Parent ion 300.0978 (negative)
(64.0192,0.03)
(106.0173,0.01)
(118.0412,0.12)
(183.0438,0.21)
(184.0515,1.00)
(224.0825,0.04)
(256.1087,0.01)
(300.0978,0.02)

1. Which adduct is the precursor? [M-H]-
2. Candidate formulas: C11H19F3NO3P (-1.3 ppm), C12H19ClF3NO2 (-1.9 ppm), C15H18ClF2NO (+1.9 ppm), C15H15N3O4 (-3.9 ppm); 17 CHNOPSFCl formulas within 5 ppm
3. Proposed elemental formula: C15H15N3O4
4. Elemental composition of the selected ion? C15H14N3O4-
5. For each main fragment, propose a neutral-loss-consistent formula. 224.0825 C13H10N3O-; 184.0515 C10H6N3O-; 183.0438 C10H5N3O-
6. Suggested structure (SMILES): COCCCn1c(C(=O)O)cc2c(=O)n3ccccc3nc21
7. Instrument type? Orbitrap ID-X, MSn scans merged into one pseudo-MS2
8. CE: merged NCE 15/20/40/60
